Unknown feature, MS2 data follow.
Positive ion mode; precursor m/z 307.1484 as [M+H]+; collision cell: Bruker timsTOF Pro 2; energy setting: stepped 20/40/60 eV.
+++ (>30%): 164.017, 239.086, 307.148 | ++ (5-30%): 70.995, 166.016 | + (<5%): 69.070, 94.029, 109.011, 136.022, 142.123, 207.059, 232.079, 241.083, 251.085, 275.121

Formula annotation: C16H22N2O2S. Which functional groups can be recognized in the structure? methoxy, tertiary amine, furan, thiazole. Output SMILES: o1cccc1-c1nc(CN(CCOC)C(C)C2CC2)cs1.
